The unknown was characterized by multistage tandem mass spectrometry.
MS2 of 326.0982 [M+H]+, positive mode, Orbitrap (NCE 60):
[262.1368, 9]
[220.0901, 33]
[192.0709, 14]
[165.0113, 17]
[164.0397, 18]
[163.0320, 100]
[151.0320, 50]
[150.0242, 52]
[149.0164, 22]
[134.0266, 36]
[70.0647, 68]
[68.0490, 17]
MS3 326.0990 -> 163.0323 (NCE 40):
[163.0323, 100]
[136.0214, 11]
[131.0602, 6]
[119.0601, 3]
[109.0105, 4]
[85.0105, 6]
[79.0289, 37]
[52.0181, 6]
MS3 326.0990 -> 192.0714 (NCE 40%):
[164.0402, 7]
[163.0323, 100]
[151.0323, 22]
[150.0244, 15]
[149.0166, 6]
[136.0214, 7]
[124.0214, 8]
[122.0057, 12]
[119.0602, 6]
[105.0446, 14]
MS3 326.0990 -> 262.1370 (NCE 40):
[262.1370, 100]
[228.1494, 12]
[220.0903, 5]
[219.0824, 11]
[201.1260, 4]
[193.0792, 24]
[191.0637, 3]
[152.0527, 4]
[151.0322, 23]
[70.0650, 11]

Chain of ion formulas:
C14H20N3O2S2+ -(C6H13NO2S)-> C8H7N2S+
C14H20N3O2S2+ -(C4H8NO2S)-> C10H12N2S+
Which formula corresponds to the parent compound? C14H19N3O2S2. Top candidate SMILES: CCCn1nccc1-c1csc(S(=O)(=O)N2CCCC2)c1. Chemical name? 1-PROPYL-5-[5-(PYRROLIDINE-1-SULFONYL)THIOPHEN-3-YL]-1H-PYRAZOLE.
